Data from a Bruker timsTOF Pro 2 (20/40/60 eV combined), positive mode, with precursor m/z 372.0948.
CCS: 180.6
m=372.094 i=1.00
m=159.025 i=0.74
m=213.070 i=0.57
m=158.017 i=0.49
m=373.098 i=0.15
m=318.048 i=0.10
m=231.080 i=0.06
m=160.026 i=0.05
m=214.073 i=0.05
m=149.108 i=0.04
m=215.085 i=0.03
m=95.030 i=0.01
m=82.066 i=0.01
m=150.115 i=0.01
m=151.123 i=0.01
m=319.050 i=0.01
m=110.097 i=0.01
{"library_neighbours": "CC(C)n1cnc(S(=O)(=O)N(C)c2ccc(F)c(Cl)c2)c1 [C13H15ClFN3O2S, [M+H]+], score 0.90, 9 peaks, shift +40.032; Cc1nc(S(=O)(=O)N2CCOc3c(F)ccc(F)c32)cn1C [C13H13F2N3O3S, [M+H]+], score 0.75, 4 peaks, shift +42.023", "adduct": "[M+H]+", "candidate_formulas": "C16H19ClFN3O2S (+1.3 ppm), C15H18ClN3O6 (-2.4 ppm), C10H15F2N5O8 (-3.6 ppm); 130 CHNOPSFCl formulas within 10 ppm", "formula": "C16H19ClFN3O2S", "fragments": "318.048 C12H14ClFN3O2S+; 213.070 C9H13N2O2S+; 158.017 C7H6ClFN+", "smiles": "C(C1CC1)n1cc(S(=O)(=O)N(C)c2ccc(F)cc2Cl)nc1CC"}
